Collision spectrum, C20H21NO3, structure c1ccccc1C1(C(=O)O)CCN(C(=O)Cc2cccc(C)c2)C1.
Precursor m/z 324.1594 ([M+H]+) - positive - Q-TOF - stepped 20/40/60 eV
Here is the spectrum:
# w (≤ 5 %)
91.0556 [C7H7+] 115.0551 [C9H7+] 128.0629 [C10H8+] 144.0818 [C10H10N+]
# m (5–30 %)
77.0401 [C6H5+] 79.0555 [C6H7+] 103.0553 [C8H7+] 117.0708 [C9H9+] 129.0706 [C10H9+] 278.1550 [C19H20NO+]
# s (> 30 %)
105.0707 [C8H9+] 146.0974 [C10H12N+] 192.1030 [C11H14NO2+] 324.1603 [C20H22NO3+]
CCS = 180.4
